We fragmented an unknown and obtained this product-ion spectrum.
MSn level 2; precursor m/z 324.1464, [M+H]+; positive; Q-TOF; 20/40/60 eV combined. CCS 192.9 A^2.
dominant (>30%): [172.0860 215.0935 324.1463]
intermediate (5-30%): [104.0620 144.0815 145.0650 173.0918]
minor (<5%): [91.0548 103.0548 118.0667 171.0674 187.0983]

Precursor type [M+H]+; M(neutral) = 324.1464 - 1.0073 = 323.1391 Da.
Accurate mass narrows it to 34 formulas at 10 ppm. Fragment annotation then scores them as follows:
C14H18FN5O3 -0.8 ppm, 100%
C9H19ClFN9O +1.9 ppm, 95%
C15H22N3O3P -2.3 ppm, 100%
C17H17N5O2 +2.8 ppm, 100%
C14H21N5O2S -7.7 ppm, 100%
Tie-break: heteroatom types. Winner C17H17N5O2 (+2.8 ppm, RDBE 12); runner-up C14H18FN5O3 needs more element kinds.
Fragment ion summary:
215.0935 C11H11N4O+, loss of C6H7NO
172.0860 C10H10N3+, loss of C7H8N2O2
171.0674 C9H7N4+, loss of C8H11NO2
104.0620 C8H8+, loss of C9H10N5O2
103.0548 C8H7+, loss of C9H11N5O2
Substructure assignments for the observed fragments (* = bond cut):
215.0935 *C(=O)NC(C)c1ccc(-n2ccnn2)cc1
172.0860 *C(C)c1ccc(-n2ccnn2)cc1
171.0674 *NC(*)c1ccc(-n2ccnn2)cc1
104.0620 *c1ccc(C(*)C)cc1
Candidate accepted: CC(NC(=O)c1cc(C2CC2)on1)c1ccc(-n2ccnn2)cc1, C17H17N5O2.
